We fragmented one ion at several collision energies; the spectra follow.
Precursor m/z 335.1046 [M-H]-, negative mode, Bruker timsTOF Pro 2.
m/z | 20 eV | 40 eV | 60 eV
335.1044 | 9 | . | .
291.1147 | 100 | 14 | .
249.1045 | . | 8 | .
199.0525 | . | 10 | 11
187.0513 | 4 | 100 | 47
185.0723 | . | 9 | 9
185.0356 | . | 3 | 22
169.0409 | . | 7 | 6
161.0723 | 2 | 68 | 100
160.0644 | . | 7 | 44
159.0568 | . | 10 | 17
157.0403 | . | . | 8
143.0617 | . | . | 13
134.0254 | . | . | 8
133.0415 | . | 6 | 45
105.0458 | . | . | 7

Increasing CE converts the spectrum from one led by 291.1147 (C18H15N2O2-) to one led by 161.0723 (C9H9N2O-).
Question: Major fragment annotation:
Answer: 291.1147 C18H15N2O2-, 199.0525 C11H7N2O2-, 187.0513 C10H7N2O2-, 185.0356 C10H5N2O2-, 161.0723 C9H9N2O-, 160.0644 C9H8N2O-, 159.0568 C9H7N2O-, 143.0617 C9H7N2-
Question: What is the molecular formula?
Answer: C19H16N2O4
Question: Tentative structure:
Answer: O=C1CCc2cc(NC(=O)C3Cc4ccccc4C(=O)O3)ccc2N1
